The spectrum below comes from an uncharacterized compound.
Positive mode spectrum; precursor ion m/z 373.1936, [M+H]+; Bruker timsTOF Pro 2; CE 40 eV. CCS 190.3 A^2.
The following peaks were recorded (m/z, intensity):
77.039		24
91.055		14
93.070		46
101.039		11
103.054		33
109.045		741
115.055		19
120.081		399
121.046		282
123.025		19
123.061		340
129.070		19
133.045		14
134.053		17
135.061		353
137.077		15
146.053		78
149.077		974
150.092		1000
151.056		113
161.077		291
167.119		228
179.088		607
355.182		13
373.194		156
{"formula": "C21H25FN2O3", "smiles": "COc1c(C)cnc(CNC(=O)C2(c3ccc(F)cc3)CCOCC2)c1C"}
